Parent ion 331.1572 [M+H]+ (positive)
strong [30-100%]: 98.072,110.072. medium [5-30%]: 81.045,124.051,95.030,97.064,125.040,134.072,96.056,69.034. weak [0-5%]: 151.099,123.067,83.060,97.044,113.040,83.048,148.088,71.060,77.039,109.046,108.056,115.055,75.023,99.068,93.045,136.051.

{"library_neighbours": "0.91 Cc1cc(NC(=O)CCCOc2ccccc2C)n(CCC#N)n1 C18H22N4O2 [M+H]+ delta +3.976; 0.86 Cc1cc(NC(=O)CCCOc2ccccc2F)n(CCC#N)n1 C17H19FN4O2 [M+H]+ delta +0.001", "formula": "C17H19FN4O2", "groups": "amide; nitrile; benzene ring; pyrazole; aryl fluoride", "smiles": "Cc1cc(NC(=O)CCCOc2cccc(F)c2)n(CCC#N)n1", "instrument": "Bruker timsTOF Pro 2", "collision_energy": "60 eV", "ccs": "176.8"}
